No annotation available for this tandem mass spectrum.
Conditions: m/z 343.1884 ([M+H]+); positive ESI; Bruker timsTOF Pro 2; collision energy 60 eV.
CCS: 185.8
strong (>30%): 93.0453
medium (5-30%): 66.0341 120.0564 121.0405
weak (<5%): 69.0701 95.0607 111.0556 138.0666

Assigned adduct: [M+H]+. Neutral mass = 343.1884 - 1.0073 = 342.1811 Da.
47 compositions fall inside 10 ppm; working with C17H22N6O2 (+2.0 ppm; RDBE 10).
With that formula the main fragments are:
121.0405 C6H5N2O+, loss of C11H18N4O
120.0564 C6H6N3+, loss of C11H17N3O2
93.0453 C5H5N2+, loss of C12H18N4O2
All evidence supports C17H22N6O2 with the connectivity Cc1cnc(C(=O)NCC(NC(=O)c2cnc(C)cn2)C(C)C)cn1.
Stereo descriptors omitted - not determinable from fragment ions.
